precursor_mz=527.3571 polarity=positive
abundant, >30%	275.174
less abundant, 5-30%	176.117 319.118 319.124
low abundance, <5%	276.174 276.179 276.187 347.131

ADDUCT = [2M+Na]+
FORMULA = C14H24N2O2
FRAGMENTS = 275.174 C14H24N2NaO2+
RDBE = 4
INSTRUMENT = Bruker timsTOF Pro 2
COLLISION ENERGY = 20 eV
CCS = 231.6
